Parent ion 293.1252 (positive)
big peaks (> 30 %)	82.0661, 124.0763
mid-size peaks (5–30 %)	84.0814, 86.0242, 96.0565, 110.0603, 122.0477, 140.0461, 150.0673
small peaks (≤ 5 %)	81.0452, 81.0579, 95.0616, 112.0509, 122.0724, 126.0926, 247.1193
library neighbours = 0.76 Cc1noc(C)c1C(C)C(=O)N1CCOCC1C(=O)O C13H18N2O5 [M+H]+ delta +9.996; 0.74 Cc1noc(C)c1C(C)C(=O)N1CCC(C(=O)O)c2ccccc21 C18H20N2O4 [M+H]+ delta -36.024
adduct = [M+H]+
formula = C13H16N4O4
fragments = 150.0673 C7H8N3O+, 140.0461 C5H6N3O2+, 124.0763 C7H10NO+, 122.0477 C6H6N2O+, 110.0603 C6H8NO+, 96.0565 C4H6N3+, 84.0814 C5H10N+, 82.0661 C5H8N+
smiles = Cc1noc(C)c1C(C)C(=O)Nc1cnn(CC(=O)O)c1
instrument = Bruker timsTOF Pro 2
collision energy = 40 eV
ccs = 161.2
